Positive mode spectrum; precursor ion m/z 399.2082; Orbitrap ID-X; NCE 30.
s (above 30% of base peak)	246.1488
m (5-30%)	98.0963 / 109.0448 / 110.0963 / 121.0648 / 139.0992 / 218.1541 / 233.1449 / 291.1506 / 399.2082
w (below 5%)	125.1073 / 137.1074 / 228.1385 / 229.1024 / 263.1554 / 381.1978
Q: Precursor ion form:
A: [M+H]+
Q: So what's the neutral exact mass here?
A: 398.2006
Q: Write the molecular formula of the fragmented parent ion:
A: C23H28FN2O3+
Q: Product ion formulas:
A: 291.1506 C16H20FN2O2+, 246.1488 C15H20NO2+, 233.1449 C14H18FN2+, 218.1541 C14H20NO+, 139.0992 C8H13NO+, 110.0963 C7H12N+, 109.0448 C7H6F+, 98.0963 C6H12N+
Q: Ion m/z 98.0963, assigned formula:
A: C6H12N+
Q: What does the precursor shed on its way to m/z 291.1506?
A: C7H8O
Q: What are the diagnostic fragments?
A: 109.0448 = fluorobenzyl
Q: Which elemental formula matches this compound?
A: C23H27FN2O3
Q: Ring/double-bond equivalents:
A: 11
Q: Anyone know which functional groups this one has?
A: amide; benzene ring; piperidine; aryl fluoride
Q: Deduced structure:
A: Cc1cccc(OCC(=O)N2CCCC(C)(C(=O)NCc3cccc(F)c3)C2)c1
Q: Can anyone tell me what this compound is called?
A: N-[(3-FLUOROPHENYL)METHYL]-3-METHYL-1-[2-(3-METHYLPHENOXY)ACETYL]PIPERIDINE-3-CARBOXAMIDE
